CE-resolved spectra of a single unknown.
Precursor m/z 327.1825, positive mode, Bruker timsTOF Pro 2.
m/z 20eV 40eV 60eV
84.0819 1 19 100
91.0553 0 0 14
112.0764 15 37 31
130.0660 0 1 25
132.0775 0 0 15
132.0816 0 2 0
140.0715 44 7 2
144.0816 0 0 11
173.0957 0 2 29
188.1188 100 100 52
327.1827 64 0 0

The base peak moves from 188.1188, C11H14N3+, at the lowest energy to 84.0819, C5H10N+, at the highest.
Adduct	[M+H]+
Fragments	188.1188 C11H14N3+; 140.0715 C7H10NO2+; 112.0764 C6H10NO+; 91.0553 C7H7+; 84.0819 C5H10N+
Formula	C18H22N4O2
Smiles	Cc1ccccc1-c1cc(NC(=O)CN2CCCCC2=O)n(C)n1
